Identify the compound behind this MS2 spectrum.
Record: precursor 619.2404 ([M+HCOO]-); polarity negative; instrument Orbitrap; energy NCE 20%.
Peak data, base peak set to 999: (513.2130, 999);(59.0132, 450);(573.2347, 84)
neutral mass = 574.2414
precursor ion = C31H39O13-
fragments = 573.2347 C30H37O11-; 513.2130 C28H33O9-; 59.0132 C2H3O2-
neutral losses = CH2O2 (formic acid from the adduct) to 573.2347
diagnostic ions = 59.0132 = acetate or sugar cross-ring ion
formula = C30H38O11
rdbe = 12
class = Lipids and lipid-like molecules > Prenol lipids
np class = Terpenoids; Triterpenoids; Limonoids
groups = ester; ketone; alcohol; furan; steroid-type tetracycle
smiles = CC(=O)OC1CC(O)C23COC(O)C1(C)C2CC(O)C1(C)C2C(=O)CC(c4ccoc4)C2(C)C(OC(C)=O)C(=O)C13
name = Isochuanliansu
